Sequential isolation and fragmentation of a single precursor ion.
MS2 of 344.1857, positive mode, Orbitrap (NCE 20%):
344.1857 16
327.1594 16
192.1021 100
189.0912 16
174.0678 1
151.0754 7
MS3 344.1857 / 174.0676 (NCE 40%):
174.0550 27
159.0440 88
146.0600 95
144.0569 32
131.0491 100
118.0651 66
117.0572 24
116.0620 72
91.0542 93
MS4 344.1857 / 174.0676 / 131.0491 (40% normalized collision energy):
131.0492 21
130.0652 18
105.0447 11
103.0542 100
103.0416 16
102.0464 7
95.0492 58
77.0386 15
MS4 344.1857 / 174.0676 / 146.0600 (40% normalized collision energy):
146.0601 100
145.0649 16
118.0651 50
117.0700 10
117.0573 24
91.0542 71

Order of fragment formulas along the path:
C20H26NO4+, minus C9H16NO2 gives C11H10O2+, minus C2H3O gives C9H7O+
Determine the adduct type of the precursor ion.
[M+H]+
Molecular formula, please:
C20H25NO4
What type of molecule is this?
Isoquinolines and derivatives / Benzylisoquinolines
Report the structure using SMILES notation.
COc1ccc(CC2NCCc3cc(OC)c(OC)cc32)cc1OC
Proper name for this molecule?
Tetrahydropapaverine
